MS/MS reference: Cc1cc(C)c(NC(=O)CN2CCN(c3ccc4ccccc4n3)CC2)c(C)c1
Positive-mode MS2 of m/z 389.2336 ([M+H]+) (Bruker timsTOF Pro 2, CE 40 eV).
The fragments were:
{"mz": [82.0659,128.0508,145.0774,148.1131,171.0930,197.1086,226.1349], "intensity": [3,5,6,3,100,21,7]}
Ion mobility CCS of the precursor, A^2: 195.8
